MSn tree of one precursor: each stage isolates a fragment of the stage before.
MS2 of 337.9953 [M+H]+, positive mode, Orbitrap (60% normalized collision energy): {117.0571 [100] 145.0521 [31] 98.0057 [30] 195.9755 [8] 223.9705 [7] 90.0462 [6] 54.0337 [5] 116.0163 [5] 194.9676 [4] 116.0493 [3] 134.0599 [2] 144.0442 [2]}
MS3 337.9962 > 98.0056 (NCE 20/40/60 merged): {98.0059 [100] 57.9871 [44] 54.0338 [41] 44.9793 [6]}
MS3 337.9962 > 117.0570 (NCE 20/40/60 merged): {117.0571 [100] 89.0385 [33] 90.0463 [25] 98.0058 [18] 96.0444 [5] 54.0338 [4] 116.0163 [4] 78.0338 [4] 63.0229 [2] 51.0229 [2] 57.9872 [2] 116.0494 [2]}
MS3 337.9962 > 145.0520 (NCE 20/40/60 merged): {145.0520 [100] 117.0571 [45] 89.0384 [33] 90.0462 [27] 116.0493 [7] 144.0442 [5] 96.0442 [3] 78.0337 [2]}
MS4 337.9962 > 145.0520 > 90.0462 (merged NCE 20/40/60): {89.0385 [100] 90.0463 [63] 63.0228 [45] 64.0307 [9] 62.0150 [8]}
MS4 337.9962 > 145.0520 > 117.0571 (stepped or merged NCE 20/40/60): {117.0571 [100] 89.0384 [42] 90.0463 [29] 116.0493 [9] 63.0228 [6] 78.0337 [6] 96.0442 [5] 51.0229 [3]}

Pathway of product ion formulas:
C13H13BrN3OS+ -(C9H9BrN2O)-> C4H4NS+
C13H13BrN3OS+ -(C5H6BrN2OS)-> C8H7N+
C13H13BrN3OS+ -(C4H6BrN2S)-> C9H7NO+ -(C2HNO)-> C7H6+
C13H13BrN3OS+ -(C4H6BrN2S)-> C9H7NO+ -(CO)-> C8H7N+
Best-fit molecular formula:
C13H12BrN3OS
SMILES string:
O=C(NCc1nccs1)c1cc(Br)cnc1C1CC1
